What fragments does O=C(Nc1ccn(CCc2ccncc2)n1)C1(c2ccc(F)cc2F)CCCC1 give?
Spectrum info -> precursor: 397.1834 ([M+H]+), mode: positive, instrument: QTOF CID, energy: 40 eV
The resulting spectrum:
m_z: [106.065, 292.126, 181.083, 127.036]
ab: [100, 7, 7, 2]
label: ["C7H8N+", "C15H16F2N3O+", "C11H11F2+", "C7H5F2+"]
Ion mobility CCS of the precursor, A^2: 187.7
